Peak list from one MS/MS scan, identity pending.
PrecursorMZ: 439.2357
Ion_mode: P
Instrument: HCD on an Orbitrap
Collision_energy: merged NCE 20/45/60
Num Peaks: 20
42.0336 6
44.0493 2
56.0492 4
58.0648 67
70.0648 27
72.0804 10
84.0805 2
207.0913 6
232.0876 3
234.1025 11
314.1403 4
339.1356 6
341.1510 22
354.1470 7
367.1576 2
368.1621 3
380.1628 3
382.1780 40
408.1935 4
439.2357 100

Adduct [M+H]+ -> M = 439.2357 - 1.0073 = 438.2284 Da
Filtering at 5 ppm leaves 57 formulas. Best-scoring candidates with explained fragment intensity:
C22H35N2O5P +0.1 ppm, 79%
C25H26N8 +0.9 ppm, 83%
C17H27F5N8 +1.2 ppm, 82%
Fragment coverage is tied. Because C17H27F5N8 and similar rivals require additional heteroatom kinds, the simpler C25H26N8 is chosen (+0.9 ppm; RDBE 17).
Formulas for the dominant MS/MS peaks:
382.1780 C22H20N7+, loss of C3H7N
354.1470 C20H16N7+, loss of C5H11N
341.1510 C20H17N6+, loss of C5H10N2
339.1356 C20H15N6+, loss of C5H12N2
72.0804 C4H10N+, loss of C21H17N7
70.0648 C4H8N+, loss of C21H19N7
58.0648 C3H8N+, loss of C22H19N7
The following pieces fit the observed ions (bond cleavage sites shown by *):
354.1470 *N(*)c1ccc(-c2cnc3[nH]c4c(C)nc(-c5cnn(C)c5)nc4c3c2)cc1
341.1510 *c1ccc(-c2cnc3[nH]c4c(C)nc(-c5cnn(C)c5)nc4c3c2)cc1
339.1356 *c1ccc(-c2cnc3[nH]c4c(C)nc(-c5cnn(C)c5)nc4c3c2)cc1
What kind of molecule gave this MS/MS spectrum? Piperazines
Match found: C25H26N8 / Cc1nc(-c2cnn(C)c2)nc2c1[nH]c1ncc(-c3ccc(N4CCN(C)CC4)cc3)cc12
